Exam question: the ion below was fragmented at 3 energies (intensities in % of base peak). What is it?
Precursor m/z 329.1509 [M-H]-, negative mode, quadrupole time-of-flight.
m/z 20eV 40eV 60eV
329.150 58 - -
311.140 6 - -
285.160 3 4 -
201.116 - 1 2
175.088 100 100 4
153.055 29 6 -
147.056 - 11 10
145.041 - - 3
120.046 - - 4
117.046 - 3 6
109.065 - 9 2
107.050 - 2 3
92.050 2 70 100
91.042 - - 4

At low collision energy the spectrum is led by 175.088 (C10H11N2O-); at high energy, 92.050 (C6H6N-) takes over.
{"fragments": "175.088 C10H11N2O-, 153.055 C8H9O3-, 147.056 C8H7N2O-, 92.050 C6H6N-", "formula": "C18H22N2O4", "smiles": "O=C(CC1(C(=O)O)CCCC1)Nc1ccc(C(=O)NC2CC2)cc1"}
